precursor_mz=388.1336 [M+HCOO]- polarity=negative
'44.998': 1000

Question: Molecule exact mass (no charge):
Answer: 343.1354
Question: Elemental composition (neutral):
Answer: C18H21N3O2S
Question: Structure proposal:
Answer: CC1CN(C(=O)Cn2cc(SCC#N)c3ccccc32)CC(C)O1
Question: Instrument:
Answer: Orbitrap ID-X
Question: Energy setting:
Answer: 15% (normalized)
